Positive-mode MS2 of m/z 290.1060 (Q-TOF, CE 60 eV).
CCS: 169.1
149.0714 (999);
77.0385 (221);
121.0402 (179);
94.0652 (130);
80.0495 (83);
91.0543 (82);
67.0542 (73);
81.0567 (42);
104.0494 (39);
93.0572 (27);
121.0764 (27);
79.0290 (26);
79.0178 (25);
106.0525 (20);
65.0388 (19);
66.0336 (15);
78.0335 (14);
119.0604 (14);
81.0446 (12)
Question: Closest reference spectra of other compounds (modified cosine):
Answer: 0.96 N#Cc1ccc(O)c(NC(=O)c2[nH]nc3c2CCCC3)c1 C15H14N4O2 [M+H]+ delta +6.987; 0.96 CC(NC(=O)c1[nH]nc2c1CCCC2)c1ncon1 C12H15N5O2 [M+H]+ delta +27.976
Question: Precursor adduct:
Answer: [M+H]+
Question: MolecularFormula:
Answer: C15H16ClN3O
Question: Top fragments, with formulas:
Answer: 149.0714 C8H9N2O+; 121.0402 C6H5N2O+; 104.0494 C7H6N+; 91.0543 C7H7+; 77.0385 C6H5+
Question: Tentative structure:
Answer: Cc1ccc(NC(=O)c2[nH]nc3c2CCCC3)cc1Cl
Question: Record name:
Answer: N-(3-chloro-4-methylphenyl)-4,5,6,7-tetrahydro-2H-indazole-3-carboxamide
